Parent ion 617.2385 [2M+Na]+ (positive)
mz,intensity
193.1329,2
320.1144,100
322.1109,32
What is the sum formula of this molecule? C14H20ClN3O2. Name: N-[(2S,3R)-2-tert-butyl-6-oxopiperidin-3-yl]-4-chloro-1H-pyrrole-2-carboxamide. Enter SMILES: CC(C)(C)C1NC(=O)CCC1NC(=O)c1cc(Cl)c[nH]1. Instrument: Bruker timsTOF Pro 2. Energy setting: 40 eV. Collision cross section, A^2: 250.1.
